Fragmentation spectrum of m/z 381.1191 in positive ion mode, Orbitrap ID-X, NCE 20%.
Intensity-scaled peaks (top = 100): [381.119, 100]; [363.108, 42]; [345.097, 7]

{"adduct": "[M+H]+", "candidate_formulas": "C17H24ClF2O3P (-0.4 ppm), C19H16N4O5 (-0.6 ppm), C21H26Cl2S (-3.7 ppm); 72 CHNOPSFCl formulas within 5 ppm", "formula": "C19H16N4O5", "precursor_ion": "C19H17N4O5+", "fragments": "363.108 C19H15N4O4+; 345.097 C19H13N4O3+", "smiles": "O=C(O)Cc1ccc(Nc2nccc(Nc3ccc(O)c(C(=O)O)c3)n2)cc1"}
